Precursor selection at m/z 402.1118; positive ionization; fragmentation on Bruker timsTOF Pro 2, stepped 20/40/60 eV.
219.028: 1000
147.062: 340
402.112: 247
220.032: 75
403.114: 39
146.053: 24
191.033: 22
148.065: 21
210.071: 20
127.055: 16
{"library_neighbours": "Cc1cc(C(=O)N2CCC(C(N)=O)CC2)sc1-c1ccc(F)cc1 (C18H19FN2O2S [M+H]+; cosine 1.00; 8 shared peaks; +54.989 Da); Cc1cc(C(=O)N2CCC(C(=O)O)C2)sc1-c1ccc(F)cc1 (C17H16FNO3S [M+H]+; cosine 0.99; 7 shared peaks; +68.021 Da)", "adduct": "[M+H]+", "candidate_formulas": "C20H20FN3OS2 (+3.3 ppm), C25H14F3NO (+4.4 ppm), C13H21F2N3O7S (-5.7 ppm); 175 CHNOPSFCl formulas within 10 ppm", "formula": "C20H20FN3OS2", "precursor_ion": "C20H21FN3OS2+", "fragments": "219.028 C12H8FOS+", "smiles": "Cc1cnc(N2CCN(C(=O)c3cc(C)c(-c4ccc(F)cc4)s3)CC2)s1"}
